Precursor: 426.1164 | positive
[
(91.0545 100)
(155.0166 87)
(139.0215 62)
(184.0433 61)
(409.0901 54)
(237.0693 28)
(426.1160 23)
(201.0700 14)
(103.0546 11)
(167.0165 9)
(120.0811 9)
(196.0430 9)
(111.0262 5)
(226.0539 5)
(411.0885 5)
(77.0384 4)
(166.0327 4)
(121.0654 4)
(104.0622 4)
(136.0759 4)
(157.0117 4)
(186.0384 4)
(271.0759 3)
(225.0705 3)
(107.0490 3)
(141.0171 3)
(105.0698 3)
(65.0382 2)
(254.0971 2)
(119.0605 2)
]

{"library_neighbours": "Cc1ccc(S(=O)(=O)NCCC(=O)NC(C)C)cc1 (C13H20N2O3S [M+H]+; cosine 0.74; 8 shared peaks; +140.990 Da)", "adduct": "[M+H]+", "candidate_formulas": "C13H18F3N7O4S (-0.4 ppm), C18H23N3O5S2 (+2.8 ppm), C14H25FN5O3PS2 (-6.9 ppm); 217 CHNOPSFCl formulas within 10 ppm", "formula": "C18H23N3O5S2", "precursor_ion": "C18H24N3O5S2+", "fragments": "409.0901 C18H21N2O5S2+, 237.0693 C11H13N2O2S+, 184.0433 C8H10NO2S+, 167.0165 C8H7O2S+, 155.0166 C7H7O2S+, 139.0215 C7H7OS+, 103.0546 C8H7+, 91.0545 C7H7+", "neutral_losses": "H3N (ammonia) to 409.0901", "diagnostic_ions": "91.0545 = benzyl/tropylium", "smiles": "Cc1ccc(S(=O)(=O)NCCC(=O)NCCc2ccc(S(N)(=O)=O)cc2)cc1", "instrument": "Bruker timsTOF Pro 2", "collision_energy": "20/40/60 eV combined", "ccs": "188.9"}
